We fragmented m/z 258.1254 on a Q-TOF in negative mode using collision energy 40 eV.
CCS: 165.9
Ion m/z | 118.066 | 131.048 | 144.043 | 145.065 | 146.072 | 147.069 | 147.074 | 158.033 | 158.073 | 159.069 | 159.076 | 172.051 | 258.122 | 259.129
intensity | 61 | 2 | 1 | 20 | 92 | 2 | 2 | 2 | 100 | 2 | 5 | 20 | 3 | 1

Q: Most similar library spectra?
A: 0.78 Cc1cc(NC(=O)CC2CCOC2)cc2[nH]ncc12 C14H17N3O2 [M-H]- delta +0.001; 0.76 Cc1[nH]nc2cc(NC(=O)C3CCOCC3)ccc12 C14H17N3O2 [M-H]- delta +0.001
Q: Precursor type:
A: [M-H]-
Q: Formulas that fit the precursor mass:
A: C6H19ClFN7O (+1.2 ppm), C9H20F3N3S (-1.3 ppm), C14H17N3O2 (+2.3 ppm), C11H21ClF3N (+4.7 ppm), C9H18ClN7 (+5.6 ppm); 12 CHNOPSFCl formulas within 10 ppm
Q: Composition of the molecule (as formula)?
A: C14H17N3O2
Q: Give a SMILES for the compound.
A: C1CCOCC1C(=O)Nc1ccc2c(C)n[nH]c2c1
